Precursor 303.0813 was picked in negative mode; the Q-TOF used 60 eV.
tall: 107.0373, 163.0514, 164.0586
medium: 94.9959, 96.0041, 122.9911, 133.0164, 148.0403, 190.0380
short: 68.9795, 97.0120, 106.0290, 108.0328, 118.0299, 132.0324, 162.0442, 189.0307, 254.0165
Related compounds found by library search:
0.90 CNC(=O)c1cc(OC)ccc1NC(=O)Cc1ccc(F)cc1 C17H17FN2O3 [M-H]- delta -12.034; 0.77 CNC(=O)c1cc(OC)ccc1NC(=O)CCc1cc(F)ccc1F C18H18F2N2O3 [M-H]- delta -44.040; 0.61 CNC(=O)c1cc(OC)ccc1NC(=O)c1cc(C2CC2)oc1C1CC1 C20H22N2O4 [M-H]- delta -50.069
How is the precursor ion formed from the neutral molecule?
[M-H]-
Possible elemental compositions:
C15H16N2O3S (+1.4 ppm), C13H18F2N2S2 (+2.1 ppm), C8H19ClFN4O3P (+6.1 ppm), C14H19Cl2FN2 (-7.7 ppm); 60 CHNOPSFCl formulas within 10 ppm
Predicted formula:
C15H16N2O3S
Major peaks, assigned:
190.0380 C9H6N2O3-, 164.0586 C8H8N2O2-, 163.0514 C8H7N2O2-, 148.0403 C8H6NO2-, 94.9959 C5H3S-
Equivalents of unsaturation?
9
Structure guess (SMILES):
CNC(=O)c1cc(OC)ccc1NC(=O)Cc1cccs1
